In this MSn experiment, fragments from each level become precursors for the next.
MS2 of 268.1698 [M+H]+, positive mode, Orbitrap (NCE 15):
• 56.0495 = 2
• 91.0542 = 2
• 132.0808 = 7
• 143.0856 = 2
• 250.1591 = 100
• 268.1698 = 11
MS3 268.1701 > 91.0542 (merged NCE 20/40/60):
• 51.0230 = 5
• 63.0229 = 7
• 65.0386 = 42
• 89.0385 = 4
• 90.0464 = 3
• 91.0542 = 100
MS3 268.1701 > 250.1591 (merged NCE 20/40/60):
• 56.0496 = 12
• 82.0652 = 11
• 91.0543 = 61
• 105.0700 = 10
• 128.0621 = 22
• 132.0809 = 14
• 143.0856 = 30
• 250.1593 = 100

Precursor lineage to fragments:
C18H22NO+ -(C11H15NO)-> C7H7+
C18H22NO+ -(H2O)-> C18H20N+
- Candidate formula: C18H21NO
- Compound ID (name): Azacyclonol
- Proposed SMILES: c1ccccc1C(O)(c1ccccc1)C1CCNCC1
